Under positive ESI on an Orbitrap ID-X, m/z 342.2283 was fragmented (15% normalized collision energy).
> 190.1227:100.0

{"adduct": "[M+H]+", "neutral_mass": "341.2216", "candidate_formulas": "C15H32FNO6 (-1.0 ppm), C19H27N5O (-1.6 ppm), C16H33F2NO2S (+3.0 ppm), C16H28FN5O2 (-4.9 ppm); 10 CHNOPSFCl formulas within 5 ppm", "formula": "C19H27N5O", "fragments": "190.1227 C12H16NO+", "name": "4-[1-(1-cyclohexyl-1H-1,2,3,4-tetrazol-5-yl)ethyl]-2-phenylmorpholine", "smiles": "CC(c1nnnn1C1CCCCC1)N1CCOC(c2ccccc2)C1"}
